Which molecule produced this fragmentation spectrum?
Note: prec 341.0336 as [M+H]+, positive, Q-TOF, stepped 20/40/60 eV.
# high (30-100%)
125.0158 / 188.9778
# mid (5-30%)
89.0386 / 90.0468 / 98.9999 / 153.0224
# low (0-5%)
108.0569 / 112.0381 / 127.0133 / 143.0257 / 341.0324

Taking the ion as [M+H]+, the neutral mass is 341.0336 - 1.0073 = 340.0263 Da.
formula_candidates=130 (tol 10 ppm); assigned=C12H12ClF3N2O2S; error=+0.9 ppm; rdbe=6
Fragments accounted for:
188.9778 C7H6ClO2S+, loss of C5H7F3N2
90.0468 C7H6+, loss of C5H7ClF3N2O2S
89.0386 C7H5+, loss of C5H8ClF3N2O2S
Compound: C(#N)CCN(CC(F)(F)F)S(=O)(=O)c1cc(C)ccc1Cl; Formula: C12H12ClF3N2O2S
